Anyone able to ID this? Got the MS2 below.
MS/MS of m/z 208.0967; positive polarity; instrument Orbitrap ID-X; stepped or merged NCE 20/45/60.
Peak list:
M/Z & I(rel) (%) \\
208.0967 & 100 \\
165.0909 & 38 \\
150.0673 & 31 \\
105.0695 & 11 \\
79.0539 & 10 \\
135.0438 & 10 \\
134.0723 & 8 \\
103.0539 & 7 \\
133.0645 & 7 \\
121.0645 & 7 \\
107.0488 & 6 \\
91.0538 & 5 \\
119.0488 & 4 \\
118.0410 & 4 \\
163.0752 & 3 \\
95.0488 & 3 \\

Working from [M+H]+: M = 208.0967 - 1.0073 = 207.0894 Da.
5 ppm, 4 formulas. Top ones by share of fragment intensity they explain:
C9H15F2NS +0.5 ppm, 7%
C11H13NO3 -0.6 ppm, 100%
C5H14N5O2P +4.4 ppm, 46%
The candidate C11H13NO3 wins on explained fragment intensity; error -0.6 ppm, RDBE 6.
Proposed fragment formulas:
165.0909 C10H13O2+, loss of isocyanic acid (CHNO)
150.0673 C9H10O2+, loss of C2H4NO
135.0438 C8H7O2+, loss of C3H7NO; methylenedioxybenzyl or methoxybenzoyl
105.0695 C8H9+, loss of C3H5NO3
79.0539 C6H7+, loss of C5H7NO3
The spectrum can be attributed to Corydaldine, C11H13NO3, COc1cc2c(cc1OC)C(=O)NCC2.
How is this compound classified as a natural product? Alkaloids / Pseudoalkaloids / Isoindole alkaloids
